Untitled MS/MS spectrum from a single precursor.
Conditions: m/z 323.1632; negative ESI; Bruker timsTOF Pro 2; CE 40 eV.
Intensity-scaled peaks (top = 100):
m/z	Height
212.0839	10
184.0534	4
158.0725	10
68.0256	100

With [M-H]- as the ion type, we get M = 323.1632 + 1.0073 = 324.1705.
Filtering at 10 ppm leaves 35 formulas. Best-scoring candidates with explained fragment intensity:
C14H21FN6O2 -1.6 ppm, 100%
C17H20N6O +1.9 ppm, 100%
C21H24O3 -6.4 ppm, 100%
Fragment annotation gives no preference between C17H20N6O and C21H24O3; C17H20N6O is the formula (+1.9 ppm, RDBE 11).
Product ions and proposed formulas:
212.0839 C12H10N3O-, loss of C5H9N3
184.0534 C10H6N3O-, loss of C7H13N3
158.0725 C9H8N3-, loss of C8H11N3O
68.0256 C2H2N3-, loss of C15H17N3O
The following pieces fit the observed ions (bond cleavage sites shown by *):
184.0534 *C(=O)Nc1cc(-c2ccccc2)nn1*
158.0725 *Nc1cc(-c2ccccc2)nn1*
68.0256 *n1cncn1
Output: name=N-[3-phenyl-1-(propan-2-yl)-1H-pyrazol-5-yl]-3-(1H-1,2,4-triazol-1-yl)propanamide; formula=C17H20N6O; smiles=CC(C)n1nc(-c2ccccc2)cc1NC(=O)CCn1cncn1
